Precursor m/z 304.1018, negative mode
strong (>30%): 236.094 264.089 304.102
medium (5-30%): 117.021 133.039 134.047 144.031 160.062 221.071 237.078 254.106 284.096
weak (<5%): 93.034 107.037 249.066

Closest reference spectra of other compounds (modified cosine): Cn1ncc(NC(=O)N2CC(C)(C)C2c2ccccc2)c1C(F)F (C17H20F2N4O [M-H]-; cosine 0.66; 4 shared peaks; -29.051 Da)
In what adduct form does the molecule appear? [M-H]-
What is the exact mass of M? 305.1088
Possible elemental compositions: C14H13F2N5O (+0.9 ppm), C13H20FNO4S (-2.1 ppm), C9H22ClFN3O3P (+6.4 ppm), C14H16FN5S (-6.5 ppm), C10H19ClF3N3O2 (-8.9 ppm); 37 CHNOPSFCl formulas within 10 ppm
Molecular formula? C14H13F2N5O
Any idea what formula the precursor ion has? C14H12F2N5O-
Key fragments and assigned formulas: 284.096 C14H11FN5O-, 264.089 C14H10N5O-, 254.106 C13H12N5O-, 237.078 C13H9N4O-, 236.094 C13H10N5-, 160.062 C7H6N5-, 144.031 C6H2N5-, 134.047 C5H4N5-
Diagnostic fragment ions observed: 134.047 = deprotonated adenine
RDBE: 10
Functional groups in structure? benzene ring, imidazole, pyrimidine
Please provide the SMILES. n1c[nH]c2c(NC(C)c3ccccc3OC(F)F)ncnc12
Proper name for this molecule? N-{1-[2-(difluoromethoxy)phenyl]ethyl}-7H-purin-6-amine
Instrument: Bruker timsTOF Pro 2
Collision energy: 20 eV
Collision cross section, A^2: 174.1
